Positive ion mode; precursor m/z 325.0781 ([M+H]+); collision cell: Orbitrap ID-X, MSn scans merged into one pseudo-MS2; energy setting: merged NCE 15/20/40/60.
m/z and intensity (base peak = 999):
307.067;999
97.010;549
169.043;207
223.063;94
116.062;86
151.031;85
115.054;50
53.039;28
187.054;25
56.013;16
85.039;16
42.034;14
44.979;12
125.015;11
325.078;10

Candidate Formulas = C11H20Cl2F2O4 (+0.5 ppm), C11H15F6O2P (-1.7 ppm), C12H20O6S2 (+2.1 ppm), C15H17ClN2O2S (+2.8 ppm); 50 CHNOPSFCl formulas within 5 ppm
Formula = C15H17ClN2O2S
Fragments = 307.067 C15H16ClN2OS+, 223.063 C11H12ClN2O+, 169.043 C7H9N2OS+, 116.062 C9H8+, 97.010 C5H5S+
Smiles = O=C(NCCC(O)c1cccc(Cl)c1)NCc1cccs1
